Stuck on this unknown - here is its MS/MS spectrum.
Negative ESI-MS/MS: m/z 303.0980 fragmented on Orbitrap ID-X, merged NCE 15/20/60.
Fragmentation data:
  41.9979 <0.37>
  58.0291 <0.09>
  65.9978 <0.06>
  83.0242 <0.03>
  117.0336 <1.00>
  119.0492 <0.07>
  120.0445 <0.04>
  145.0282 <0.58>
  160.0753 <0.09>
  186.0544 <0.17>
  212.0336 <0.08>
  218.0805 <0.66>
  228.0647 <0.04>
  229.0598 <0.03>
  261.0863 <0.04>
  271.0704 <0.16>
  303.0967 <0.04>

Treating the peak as [M-H]- leaves a neutral of 303.0980 + 1.0073 = 304.1053 Da.
Tolerance 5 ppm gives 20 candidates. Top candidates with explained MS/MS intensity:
C9H17N6O4P +1.3 ppm, 93%
C13H18F2N2O2S -1.4 ppm, 95%
C15H16N2O5 -2.1 ppm, 100%
The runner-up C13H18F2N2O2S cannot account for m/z 186.0544, which C15H16N2O5 explains as C11H8NO2-.
The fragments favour C15H16N2O5 (-2.1 ppm; RDBE 9).
Candidate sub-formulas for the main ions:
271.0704 C14H11N2O4-, loss of methanol (CH4O)
218.0805 C12H12NO3-, loss of C3H3NO2
186.0544 C11H8NO2-, loss of C4H7NO3
160.0753 C10H10NO-, loss of C5H5NO4
145.0282 C9H5O2-, loss of C6H10N2O3
117.0336 C8H5O-, loss of C7H10N2O4
41.9979 CNO-, loss of C14H15NO4; cyanate
Product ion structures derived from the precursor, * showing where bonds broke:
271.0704 *C(=O)C1C2c3ccccc3OC1(C)NC(=O)N2C(C)=O
218.0805 *NC1(C)Oc2ccccc2C(*)C1C(=O)OC
Compound: (Chimeric precursor selection). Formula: C15H16N2O5. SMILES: COC(=O)C1C2c3ccccc3OC1(C)NC(=O)N2C(C)=O.
